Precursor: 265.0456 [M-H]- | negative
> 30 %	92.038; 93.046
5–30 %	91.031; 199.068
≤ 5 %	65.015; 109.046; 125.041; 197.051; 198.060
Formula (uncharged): C12H11FN2O2S. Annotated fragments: 92.038 C5H4N2-, 91.031 C5H3N2-. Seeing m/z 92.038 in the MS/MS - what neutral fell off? C7H6FO2S. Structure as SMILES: c1(S(=O)(=O)Nc2ccncc2)ccc(F)c(C)c1. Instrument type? Bruker timsTOF Pro 2. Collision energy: 60 eV. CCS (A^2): 156.2.
